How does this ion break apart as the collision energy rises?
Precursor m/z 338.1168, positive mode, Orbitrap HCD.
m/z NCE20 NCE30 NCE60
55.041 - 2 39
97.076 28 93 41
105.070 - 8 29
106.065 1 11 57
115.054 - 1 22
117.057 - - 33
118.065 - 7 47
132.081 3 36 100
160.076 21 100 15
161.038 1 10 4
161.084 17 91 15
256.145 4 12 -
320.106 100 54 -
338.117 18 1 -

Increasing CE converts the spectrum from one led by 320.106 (C15H18N3O3S+) to one led by 132.081 (C9H10N+).
Adduct	[M+H]+
Fragments	320.106 C15H18N3O3S+, 161.084 C10H11NO+, 160.076 C10H10NO+, 132.081 C9H10N+, 118.065 C8H8N+, 117.057 C8H7N+, 115.054 C9H7+, 106.065 C7H8N+
Formula	C15H19N3O4S
Smiles	Cc1cnn(C)c1S(=O)(=O)Nc1ccc(CCCC(=O)O)cc1
